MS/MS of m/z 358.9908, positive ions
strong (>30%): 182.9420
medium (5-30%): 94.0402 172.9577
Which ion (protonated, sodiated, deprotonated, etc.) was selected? [M+H]+
Formula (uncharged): C17H11BrO4
Which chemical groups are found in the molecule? ester; benzene ring; aryl bromide
Structure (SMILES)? Cc1cc(=O)oc2ccc(OC(=O)c3ccccc3Br)cc12
Putative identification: (4-methyl-2-oxochromen-6-yl) 2-bromobenzoate
Which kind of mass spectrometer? Orbitrap ID-X
CE: 60% (normalized)
